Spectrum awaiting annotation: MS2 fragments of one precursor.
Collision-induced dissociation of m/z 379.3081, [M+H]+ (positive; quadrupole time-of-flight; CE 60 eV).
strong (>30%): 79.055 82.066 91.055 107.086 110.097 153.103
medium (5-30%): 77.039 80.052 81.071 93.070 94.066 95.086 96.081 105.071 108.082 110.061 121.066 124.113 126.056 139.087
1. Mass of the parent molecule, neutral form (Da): 378.2995
2. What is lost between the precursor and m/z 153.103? C13H26N2O
3. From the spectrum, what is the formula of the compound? C21H38N4O2
4. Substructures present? alcohol, tertiary amine, urea, piperidine
5. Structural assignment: CN1CCC(CNC(=O)N2CCC(O)(C3CC3)CC2)(N2CCCCC2)CC1
